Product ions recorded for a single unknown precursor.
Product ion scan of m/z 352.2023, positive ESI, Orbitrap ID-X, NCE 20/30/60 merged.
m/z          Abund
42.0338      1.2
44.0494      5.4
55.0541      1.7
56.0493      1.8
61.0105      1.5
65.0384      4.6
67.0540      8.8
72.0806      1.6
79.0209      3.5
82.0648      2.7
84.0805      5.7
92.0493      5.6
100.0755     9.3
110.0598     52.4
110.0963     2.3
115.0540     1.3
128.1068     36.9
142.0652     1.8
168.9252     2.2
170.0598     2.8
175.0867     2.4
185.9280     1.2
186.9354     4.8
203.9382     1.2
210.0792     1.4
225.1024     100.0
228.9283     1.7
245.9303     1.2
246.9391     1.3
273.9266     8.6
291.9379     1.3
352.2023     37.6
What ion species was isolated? [M+H]+
What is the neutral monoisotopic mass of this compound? 351.1947
Peak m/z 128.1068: C7H14NO+
Assign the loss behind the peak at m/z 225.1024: C7H13NO
Key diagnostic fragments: 100.0755 = methylene-morpholinium
What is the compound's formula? C21H25N3O2
Can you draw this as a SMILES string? Cc1ccc(Cc2ccccn2)cc1NC(=O)N1CCOC2(CCC2)C1
